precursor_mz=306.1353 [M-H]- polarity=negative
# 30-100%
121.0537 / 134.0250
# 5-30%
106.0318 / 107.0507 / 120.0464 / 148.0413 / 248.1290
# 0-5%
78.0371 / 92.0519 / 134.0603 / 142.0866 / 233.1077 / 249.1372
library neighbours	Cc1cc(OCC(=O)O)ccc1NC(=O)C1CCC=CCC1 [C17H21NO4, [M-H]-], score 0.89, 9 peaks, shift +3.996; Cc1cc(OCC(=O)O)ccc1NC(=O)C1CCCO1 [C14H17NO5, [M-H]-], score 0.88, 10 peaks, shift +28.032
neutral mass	307.1420
formula	C16H21NO5
groups	carboxylic acid; amide; benzene ring
smiles	Cc1cc(OCC(=O)O)ccc1NC(=O)C1(C)CCCOC1
instrument	Bruker timsTOF Pro 2
collision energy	60 eV
ccs	189.2
